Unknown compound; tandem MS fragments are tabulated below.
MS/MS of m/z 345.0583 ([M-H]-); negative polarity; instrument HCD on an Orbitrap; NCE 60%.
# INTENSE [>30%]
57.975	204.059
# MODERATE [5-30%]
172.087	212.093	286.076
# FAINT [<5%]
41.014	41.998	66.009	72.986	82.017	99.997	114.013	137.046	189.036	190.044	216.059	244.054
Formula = C14H14N6OS2
Smiles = Cn1c(Cc2ccccc2)nnc1SCC(=O)Nc1nncs1
Name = 2-[(5-benzyl-4-methyl-4H-1,2,4-triazol-3-yl)sulfanyl]-N-(1,3,4-thiadiazol-2-yl)acetamide
